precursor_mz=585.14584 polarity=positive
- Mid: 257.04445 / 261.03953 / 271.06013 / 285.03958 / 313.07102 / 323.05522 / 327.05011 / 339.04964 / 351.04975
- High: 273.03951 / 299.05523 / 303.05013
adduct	[M+H]+
formula	C25H28O16
fragments	339.04964 C18H11O7+; 303.05013 C15H11O7+; 299.05523 C16H11O6+; 273.03951 C14H9O6+; 257.04445 C14H9O5+
rdbe	12
class	Organoheterocyclic compounds > Benzopyrans
smiles	O=c1c2cc(OC3OC(CO)C(O)C(O)C3O)c(O)cc2oc2cc(O)c(C3OC(CO)C(O)C(O)C3O)c(O)c12
name	Neomangiferin
main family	Gentianaceae
instrument	Orbitrap ID-X
collision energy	NCE 60%
